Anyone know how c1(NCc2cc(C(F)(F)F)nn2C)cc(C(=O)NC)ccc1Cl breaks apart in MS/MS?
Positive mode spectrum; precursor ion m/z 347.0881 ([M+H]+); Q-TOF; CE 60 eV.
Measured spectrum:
- up to 5%: 125.004 / 197.048
- 5 to 30%: 80.050 / 91.055 / 93.046 / 94.053 / 120.056 / 131.042 / 143.042 / 144.050
- over 30%: 134.072 / 163.048
CCS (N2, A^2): 190.4
